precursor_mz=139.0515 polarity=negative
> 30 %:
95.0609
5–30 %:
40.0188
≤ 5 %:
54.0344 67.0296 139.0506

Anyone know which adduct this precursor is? [M-H]-. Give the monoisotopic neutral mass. 140.0586. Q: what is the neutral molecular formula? C6H8N2O2. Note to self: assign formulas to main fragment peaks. 95.0609 C5H7N2-. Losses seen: CO2 (carbon dioxide) to 95.0609. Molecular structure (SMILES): C(=O)(O)c1cc(CC)[nH]n1. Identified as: 5-ethyl-1H-pyrazole-3-carboxylic Acid. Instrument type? Orbitrap ID-X. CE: 20% (normalized).
